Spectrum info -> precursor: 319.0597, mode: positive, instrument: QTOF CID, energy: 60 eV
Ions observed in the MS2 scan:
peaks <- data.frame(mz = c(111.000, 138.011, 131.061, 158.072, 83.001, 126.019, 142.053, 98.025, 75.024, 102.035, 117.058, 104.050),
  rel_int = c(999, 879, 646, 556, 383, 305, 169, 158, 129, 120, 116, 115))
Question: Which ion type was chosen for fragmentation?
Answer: [M+H]+
Question: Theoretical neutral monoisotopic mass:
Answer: 318.0520
Question: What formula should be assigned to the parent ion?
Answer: C14H12ClN4O3+
Question: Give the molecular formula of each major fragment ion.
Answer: 158.072 C9H8N3+, 142.053 C9H6N2+, 126.019 C5H4NO3+, 111.000 C6H4Cl+, 98.025 C4H4NO2+
Question: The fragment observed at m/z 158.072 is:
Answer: C9H8N3+
Question: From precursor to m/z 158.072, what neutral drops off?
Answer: C5H4ClNO3
Question: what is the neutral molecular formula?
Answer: C14H11ClN4O3
Question: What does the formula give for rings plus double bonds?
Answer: 11
Question: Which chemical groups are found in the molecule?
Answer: amide; methoxy; benzene ring; pyrazole; aryl chloride
Question: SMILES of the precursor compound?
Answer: COc1cc(C(=O)Nc2cnn(-c3ccccc3Cl)c2)on1
